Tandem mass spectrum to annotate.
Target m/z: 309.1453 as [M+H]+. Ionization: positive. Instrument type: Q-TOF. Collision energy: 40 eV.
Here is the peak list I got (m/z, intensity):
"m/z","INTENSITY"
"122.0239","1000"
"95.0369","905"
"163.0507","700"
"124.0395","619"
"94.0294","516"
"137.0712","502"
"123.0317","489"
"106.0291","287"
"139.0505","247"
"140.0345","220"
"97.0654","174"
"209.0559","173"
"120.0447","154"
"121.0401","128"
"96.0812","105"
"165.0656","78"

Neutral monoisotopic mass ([M+H]+): 309.1453 - 1.0073 = 308.1380 Da
Neutral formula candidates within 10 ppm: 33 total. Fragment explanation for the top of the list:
C15H20N2O5 +2.6 ppm, 99%
C13H17FN6O2 -5.4 ppm, 94%
C14H21N4O2P -7.1 ppm, 93%
Best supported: C15H20N2O5, mass error +2.6 ppm, RDBE 7.
Interpretation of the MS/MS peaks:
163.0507 C8H7N2O2+, loss of C7H14O3
139.0505 C6H7N2O2+, loss of C9H14O3
137.0712 C7H9N2O+, loss of C8H12O4
124.0395 C6H6NO2+, loss of C9H15NO3
123.0317 C6H5NO2+, loss of C9H16NO3
122.0239 C6H4NO2+, loss of C9H17NO3
106.0291 C6H4NO+, loss of C9H17NO4
95.0369 C5H5NO+, loss of C10H16NO4
94.0294 C5H4NO+, loss of C10H17NO4
ID: CCOC1CC(NC(=O)c2cc[nH]c(=O)c2)(C(=O)O)C1(C)C  FORMULA: C15H20N2O5
